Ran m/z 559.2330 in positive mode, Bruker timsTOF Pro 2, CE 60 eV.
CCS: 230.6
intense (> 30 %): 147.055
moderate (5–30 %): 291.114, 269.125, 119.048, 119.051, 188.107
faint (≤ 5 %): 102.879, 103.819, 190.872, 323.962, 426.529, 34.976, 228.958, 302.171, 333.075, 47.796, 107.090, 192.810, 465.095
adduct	[2M+Na]+
formula	C16H16N2O2
smiles	CCc1cccc(OCCn2cccc(C#N)c2=O)c1
